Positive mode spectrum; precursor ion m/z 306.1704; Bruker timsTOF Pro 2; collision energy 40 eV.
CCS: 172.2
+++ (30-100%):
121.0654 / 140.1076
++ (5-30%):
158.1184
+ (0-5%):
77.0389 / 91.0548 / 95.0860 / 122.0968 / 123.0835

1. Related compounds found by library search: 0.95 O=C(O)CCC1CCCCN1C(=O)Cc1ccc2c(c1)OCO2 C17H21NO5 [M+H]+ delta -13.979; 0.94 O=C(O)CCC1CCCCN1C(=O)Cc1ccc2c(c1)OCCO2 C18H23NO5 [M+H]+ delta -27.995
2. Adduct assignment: [M+H]+
3. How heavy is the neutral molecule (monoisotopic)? 305.1627
4. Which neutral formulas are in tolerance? C17H23NO4 (+1.4 ppm), C15H28FNS2 (-5.2 ppm), C12H23F4NO3 (+5.6 ppm); 18 CHNOPSFCl formulas within 10 ppm
5. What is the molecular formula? C17H23NO4
6. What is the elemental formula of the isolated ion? C17H24NO4+
7. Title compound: 3-{1-[2-(4-methoxyphenyl)acetyl]piperidin-2-yl}propanoic acid
8. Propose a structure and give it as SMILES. COc1ccc(CC(=O)N2CCCCC2CCC(=O)O)cc1
